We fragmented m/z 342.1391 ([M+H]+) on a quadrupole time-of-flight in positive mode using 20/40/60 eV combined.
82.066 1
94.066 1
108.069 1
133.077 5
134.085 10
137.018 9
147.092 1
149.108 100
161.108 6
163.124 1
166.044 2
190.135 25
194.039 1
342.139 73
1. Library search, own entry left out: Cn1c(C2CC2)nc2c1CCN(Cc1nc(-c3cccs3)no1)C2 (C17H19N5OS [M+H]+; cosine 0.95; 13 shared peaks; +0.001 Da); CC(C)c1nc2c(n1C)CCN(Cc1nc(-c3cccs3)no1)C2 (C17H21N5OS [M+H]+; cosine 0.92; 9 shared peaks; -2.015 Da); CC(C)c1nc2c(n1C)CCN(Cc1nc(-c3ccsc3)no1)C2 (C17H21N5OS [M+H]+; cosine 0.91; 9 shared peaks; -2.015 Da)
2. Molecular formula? C17H19N5OS
3. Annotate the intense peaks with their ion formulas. 190.135 C11H16N3+; 149.108 C9H13N2+; 134.085 C8H10N2+
4. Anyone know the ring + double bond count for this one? 11
5. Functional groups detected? tertiary amine, thiophene, imidazole
6. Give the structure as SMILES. c1(-c2ccsc2)noc(CN2CCc3c(nc(C4CC4)n3C)C2)n1
